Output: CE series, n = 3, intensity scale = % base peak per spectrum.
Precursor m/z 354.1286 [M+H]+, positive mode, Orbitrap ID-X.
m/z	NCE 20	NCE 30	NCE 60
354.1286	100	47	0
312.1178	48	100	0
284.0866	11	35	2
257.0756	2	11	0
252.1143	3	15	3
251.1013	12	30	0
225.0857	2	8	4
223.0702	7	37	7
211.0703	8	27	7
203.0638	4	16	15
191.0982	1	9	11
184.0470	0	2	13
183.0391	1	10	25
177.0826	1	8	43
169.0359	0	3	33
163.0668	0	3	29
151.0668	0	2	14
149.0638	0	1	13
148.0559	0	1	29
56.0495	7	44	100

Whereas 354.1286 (C16H21FN3O3S+) is the most intense fragment under gentle conditions, 56.0495 (C3H6N+) prevails under harsh ones.
Question: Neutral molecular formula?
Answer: C16H20FN3O3S
Question: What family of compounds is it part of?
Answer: Thiazinanes / Thiomorpholines
Question: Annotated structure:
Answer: O1C(=O)N(c2ccc(N3CCSCC3)c(F)c2)CC1CNC(C)=O
Question: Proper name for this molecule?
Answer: Sutezolid
